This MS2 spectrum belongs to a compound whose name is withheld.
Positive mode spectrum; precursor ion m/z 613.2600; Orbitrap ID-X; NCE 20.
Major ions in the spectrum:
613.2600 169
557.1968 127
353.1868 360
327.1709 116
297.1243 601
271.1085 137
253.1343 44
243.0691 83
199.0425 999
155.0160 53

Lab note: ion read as [M+H]+, so M = 613.2600 - 1.0073 = 612.2527 Da.
Accurate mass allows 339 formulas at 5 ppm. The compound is C32H40N2O8S (+3.6 ppm, 14 rings plus double bonds).
Fragments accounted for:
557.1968 C28H33N2O8S+, loss of butene (C4H8)
353.1868 C21H25N2O3+, loss of C11H16O5S
327.1709 C19H23N2O3+, loss of C13H18O5S
297.1243 C17H17N2O3+, loss of C15H24O5S
271.1085 C15H15N2O3+, loss of C17H26O5S
253.1343 C16H17N2O+, loss of C16H24O7S
243.0691 C11H15O4S+, loss of C21H26N2O4
199.0425 C9H11O3S+, loss of C23H30N2O5
155.0160 C7H7O2S+, loss of C25H34N2O6
Cleavage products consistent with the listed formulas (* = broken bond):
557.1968 *OC(=O)N(C)c1ccc(C=Cc2ccc(OCCOCCOCCOS(=O)(=O)c3ccc(C)cc3)nc2)cc1
353.1868 *CCOc1ccc(C=Cc2ccc(N(C)C(=O)OC(C)(C)C)cc2)cn1
327.1709 *Oc1ccc(C=Cc2ccc(N(C)C(=O)OC(C)(C)C)cc2)cn1
271.1085 *OC(=O)N(C)c1ccc(C=Cc2ccc(O*)nc2)cc1
Spectrum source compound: Cc1ccc(S(=O)(=O)OCCOCCOCCOc2ccc(C=Cc3ccc(N(C)C(=O)OC(C)(C)C)cc3)cn2)cc1, C32H40N2O8S.
Be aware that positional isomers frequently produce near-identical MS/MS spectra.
